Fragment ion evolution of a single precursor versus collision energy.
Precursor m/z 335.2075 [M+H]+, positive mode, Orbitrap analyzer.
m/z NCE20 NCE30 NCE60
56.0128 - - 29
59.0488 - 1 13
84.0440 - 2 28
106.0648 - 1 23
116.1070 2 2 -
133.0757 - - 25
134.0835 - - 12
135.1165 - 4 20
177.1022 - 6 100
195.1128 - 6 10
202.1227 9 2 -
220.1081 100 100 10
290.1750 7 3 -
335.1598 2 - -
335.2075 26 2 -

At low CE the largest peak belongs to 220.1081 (C11H14N3O2+); by high CE, 177.1022 (C10H13N2O+) is largest.
Question: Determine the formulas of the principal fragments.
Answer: 220.1081 C11H14N3O2+, 177.1022 C10H13N2O+, 134.0835 C8H10N2+, 133.0757 C8H9N2+, 106.0648 C7H8N+, 84.0440 C4H6NO+, 59.0488 C3H7O+, 56.0128 C2H2NO+
Question: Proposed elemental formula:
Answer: C17H26N4O3
Question: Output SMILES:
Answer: CC1CN(C(=O)NCc2cccc(N3CCOCC3)n2)C(C)CO1
